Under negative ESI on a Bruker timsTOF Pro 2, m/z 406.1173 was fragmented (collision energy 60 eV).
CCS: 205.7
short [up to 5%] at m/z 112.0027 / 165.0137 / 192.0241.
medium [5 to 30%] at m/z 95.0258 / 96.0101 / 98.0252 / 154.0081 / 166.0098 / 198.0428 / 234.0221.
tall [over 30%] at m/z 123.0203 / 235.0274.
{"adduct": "[M+HCOO]-", "precursor_ion": "C19H21ClN3O5-", "formula": "C18H20ClN3O3", "groups": "amide; lactam; benzene ring; aryl chloride", "smiles": "CC(C)N1CC(NC(=O)Cc2coc(-c3ccc(Cl)cc3)n2)CC1=O"}
